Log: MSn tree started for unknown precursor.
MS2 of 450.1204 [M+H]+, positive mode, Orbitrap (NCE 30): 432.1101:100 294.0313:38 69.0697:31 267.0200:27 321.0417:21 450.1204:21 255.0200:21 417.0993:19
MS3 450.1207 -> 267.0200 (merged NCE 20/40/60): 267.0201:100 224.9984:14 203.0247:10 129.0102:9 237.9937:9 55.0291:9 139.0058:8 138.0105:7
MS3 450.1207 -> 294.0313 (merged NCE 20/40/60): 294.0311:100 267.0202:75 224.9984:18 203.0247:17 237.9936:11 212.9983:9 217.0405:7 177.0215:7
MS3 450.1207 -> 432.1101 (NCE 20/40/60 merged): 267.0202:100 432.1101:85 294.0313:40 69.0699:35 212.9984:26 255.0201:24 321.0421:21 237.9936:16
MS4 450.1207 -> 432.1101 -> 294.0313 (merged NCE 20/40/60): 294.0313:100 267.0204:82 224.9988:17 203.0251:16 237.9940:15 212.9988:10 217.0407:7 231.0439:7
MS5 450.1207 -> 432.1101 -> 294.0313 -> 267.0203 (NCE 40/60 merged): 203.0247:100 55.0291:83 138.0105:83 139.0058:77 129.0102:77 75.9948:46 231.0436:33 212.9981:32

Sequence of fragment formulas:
C19H22Cl2N7O2+ -(H2O)-> C19H20Cl2N7O+
{"formula": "C19H21Cl2N7O2", "name": "JAK/HDAC-IN-1", "smiles": "O=C(CCCCCn1cc(Nc2ncc(Cl)c(Nc3ccc(Cl)cc3)n2)cn1)NO"}
